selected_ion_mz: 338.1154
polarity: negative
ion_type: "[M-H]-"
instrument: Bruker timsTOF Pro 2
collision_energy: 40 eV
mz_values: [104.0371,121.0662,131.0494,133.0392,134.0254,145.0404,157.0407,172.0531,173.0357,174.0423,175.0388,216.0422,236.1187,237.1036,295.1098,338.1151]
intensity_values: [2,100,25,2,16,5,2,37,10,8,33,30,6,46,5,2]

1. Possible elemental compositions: C18H17N3O4 (+2.3 ppm), C13H23F2N3OS2 (-7.0 ppm), C18H18ClN5 (-7.1 ppm), C17H20F2NO2P (+8.0 ppm); 61 CHNOPSFCl formulas within 10 ppm
2. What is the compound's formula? C18H17N3O4
3. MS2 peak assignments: 216.0422 C10H6N3O3-, 172.0531 C9H6N3O-, 121.0662 C8H9O-
4. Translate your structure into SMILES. Cc1ccc(C)c(OCC(=O)Nc2cccc(-c3noc(=O)[nH]3)c2)c1
